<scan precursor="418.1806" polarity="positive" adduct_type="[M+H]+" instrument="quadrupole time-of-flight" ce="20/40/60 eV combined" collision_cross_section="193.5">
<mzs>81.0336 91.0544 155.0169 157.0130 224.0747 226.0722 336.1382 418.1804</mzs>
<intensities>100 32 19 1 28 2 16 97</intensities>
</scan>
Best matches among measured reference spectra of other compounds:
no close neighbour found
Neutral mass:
417.1722
Which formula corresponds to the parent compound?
C21H27N3O4S
Major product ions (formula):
336.1382 C16H22N3O3S+, 224.0747 C11H14NO2S+, 155.0169 C7H7O2S+, 91.0544 C7H7+, 81.0336 C5H5O+
Q: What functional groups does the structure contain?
amide; tertiary amine; sulfonamide; benzene ring; piperazine; pyrrolidine; furan
Structural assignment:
Cc1ccc(S(=O)(=O)N2CCCC2C(=O)N2CCN(Cc3ccco3)CC2)cc1
